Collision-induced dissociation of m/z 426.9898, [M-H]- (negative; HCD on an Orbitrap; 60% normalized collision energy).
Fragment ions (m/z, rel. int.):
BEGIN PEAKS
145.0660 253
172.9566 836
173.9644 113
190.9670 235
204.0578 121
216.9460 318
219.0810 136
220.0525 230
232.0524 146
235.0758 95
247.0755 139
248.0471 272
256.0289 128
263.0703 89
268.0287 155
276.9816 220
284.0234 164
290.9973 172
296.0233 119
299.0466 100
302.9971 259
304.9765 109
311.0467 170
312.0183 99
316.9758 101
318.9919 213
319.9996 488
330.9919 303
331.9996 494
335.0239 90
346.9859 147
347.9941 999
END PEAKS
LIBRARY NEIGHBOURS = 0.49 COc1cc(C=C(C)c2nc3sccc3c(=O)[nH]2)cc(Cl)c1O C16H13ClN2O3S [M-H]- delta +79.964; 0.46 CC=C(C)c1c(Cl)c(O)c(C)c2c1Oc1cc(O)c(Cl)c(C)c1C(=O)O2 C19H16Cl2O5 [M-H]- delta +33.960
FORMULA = C19H15Cl3O5
SMILES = CC=C(C)c1c(Cl)c(O)c(C)c2c1Oc1c(Cl)c(O)c(Cl)c(C)c1C(=O)O2
NAME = Ustin
MAIN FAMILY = Trichocomaceae
